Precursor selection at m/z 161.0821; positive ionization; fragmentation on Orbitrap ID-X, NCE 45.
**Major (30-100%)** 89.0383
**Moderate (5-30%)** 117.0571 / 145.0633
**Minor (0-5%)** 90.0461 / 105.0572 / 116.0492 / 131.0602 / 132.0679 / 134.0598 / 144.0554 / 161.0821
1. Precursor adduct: [M+H]+
2. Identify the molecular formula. C8H8N4
3. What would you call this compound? hydralazine
4. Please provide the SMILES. NNc1nncc2ccccc12
